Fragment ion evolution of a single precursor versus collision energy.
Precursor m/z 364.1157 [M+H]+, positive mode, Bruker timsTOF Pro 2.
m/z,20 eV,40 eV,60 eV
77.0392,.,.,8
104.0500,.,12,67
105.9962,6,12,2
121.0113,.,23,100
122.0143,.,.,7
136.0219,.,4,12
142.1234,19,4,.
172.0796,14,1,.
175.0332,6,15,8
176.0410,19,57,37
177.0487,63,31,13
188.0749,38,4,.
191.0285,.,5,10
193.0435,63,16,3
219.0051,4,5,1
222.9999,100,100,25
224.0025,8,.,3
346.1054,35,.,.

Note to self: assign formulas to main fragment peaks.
346.1054 C17H20N3OS2+; 222.9999 C9H7N2OS2+; 188.0749 C8H14NO2S+; 177.0487 C9H9N2S+; 176.0410 C9H8N2S+; 175.0332 C9H7N2S+; 172.0796 C8H14NOS+; 142.1234 C8H16NO+
What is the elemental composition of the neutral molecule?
C17H21N3O2S2
Identify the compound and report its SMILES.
O=C(CS(=O)Cc1nnc(-c2ccccc2)s1)NC1CCCCC1
